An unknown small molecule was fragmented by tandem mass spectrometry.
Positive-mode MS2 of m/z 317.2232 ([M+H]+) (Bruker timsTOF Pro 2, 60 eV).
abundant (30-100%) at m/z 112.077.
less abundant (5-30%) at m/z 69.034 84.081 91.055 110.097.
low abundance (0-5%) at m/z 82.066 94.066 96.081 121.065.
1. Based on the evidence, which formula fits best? C19H28N2O2
2. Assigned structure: C1CC(Cc2ccccc2OC)CCN1CCN1CCCC1=O
